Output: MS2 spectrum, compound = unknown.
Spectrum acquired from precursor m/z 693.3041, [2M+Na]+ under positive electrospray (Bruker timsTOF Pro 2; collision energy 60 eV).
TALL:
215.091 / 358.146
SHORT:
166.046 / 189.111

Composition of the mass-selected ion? C26H40F6N10NaO4+
Give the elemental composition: C13H20F3N5O2
Structure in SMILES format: CN(CC(O)C(F)(F)F)C(=O)Nc1ncn(C2CCCCC2)n1
